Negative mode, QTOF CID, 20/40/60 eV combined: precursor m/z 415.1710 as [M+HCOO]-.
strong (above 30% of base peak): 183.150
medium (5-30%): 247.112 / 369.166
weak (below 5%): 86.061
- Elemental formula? C18H27FN2O3S
- Putative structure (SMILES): Cc1ccc(CS(=O)(=O)N2CCCC(CNC(=O)C(C)C)C2)c(F)c1
